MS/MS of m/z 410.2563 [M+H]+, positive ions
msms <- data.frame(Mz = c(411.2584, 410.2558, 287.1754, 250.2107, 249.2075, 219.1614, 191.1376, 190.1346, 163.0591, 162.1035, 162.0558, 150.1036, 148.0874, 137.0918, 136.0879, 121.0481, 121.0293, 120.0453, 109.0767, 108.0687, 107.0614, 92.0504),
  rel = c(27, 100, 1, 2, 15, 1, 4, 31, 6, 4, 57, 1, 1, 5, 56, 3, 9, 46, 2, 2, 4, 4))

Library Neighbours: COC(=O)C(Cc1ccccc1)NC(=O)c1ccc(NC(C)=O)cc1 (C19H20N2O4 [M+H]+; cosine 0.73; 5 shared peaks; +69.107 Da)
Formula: C23H31N5O2
Precursor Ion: C23H32N5O2+
Fragments: 249.2075 C14H25N4+, 190.1346 C11H16N3+, 162.1035 C9H12N3+, 162.0558 C9H8NO2+, 136.0879 C7H10N3+, 120.0453 C7H6NO+, 107.0614 C6H7N2+, 92.0504 C6H6N+
Smiles: C1CN(c2cc(C)nc(C)n2)CCC1N(CCC)C(=O)c1ccc(NC(C)=O)cc1
Instrument: Bruker timsTOF Pro 2
Collision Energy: 20/40/60 eV combined
Ccs: 193.3
